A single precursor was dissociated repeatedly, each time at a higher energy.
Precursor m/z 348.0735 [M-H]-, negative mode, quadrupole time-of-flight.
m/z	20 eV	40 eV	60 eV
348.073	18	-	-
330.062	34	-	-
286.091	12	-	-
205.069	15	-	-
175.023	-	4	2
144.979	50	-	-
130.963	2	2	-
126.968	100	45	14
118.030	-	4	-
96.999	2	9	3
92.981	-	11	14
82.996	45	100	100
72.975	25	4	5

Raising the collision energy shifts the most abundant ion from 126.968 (C5H3S2-) to 82.996 (C4H3S-).
For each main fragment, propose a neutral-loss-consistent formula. 330.062 C17H16NO2S2-, 144.979 C5H5OS2-, 126.968 C5H3S2-, 82.996 C4H3S-, 72.975 C2HOS-
Which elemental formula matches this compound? C17H19NO3S2
Compound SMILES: COc1ccc(C(NC(=O)CS(=O)c2cccs2)C2CC2)cc1
What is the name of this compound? N-[cyclopropyl(4-methoxyphenyl)methyl]-2-(thiophene-2-sulfinyl)acetamide
